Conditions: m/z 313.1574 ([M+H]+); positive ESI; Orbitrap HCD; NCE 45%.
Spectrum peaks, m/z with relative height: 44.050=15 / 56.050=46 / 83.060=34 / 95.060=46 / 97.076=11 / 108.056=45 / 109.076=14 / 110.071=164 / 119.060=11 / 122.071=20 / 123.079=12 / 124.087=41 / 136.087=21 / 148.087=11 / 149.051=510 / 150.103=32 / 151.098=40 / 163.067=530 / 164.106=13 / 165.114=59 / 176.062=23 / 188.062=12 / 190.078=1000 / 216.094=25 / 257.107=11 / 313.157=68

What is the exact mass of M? 312.1499
Looking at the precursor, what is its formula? C16H18FN6+
Peak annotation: 190.078 C10H9FN3+; 149.051 C8H6FN2+; 110.071 C5H8N3+
m/z 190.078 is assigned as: C10H9FN3+
Which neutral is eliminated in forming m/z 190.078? C6H9N3
Proposed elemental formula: C16H17FN6
rdbe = 11
Which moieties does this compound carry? aniline nitrogen; benzene ring; piperazine; pyrazole; pyrimidine; aryl fluoride
Putative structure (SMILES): Cn1cc(N2CCN(c3ncnc4c(F)cccc34)CC2)cn1
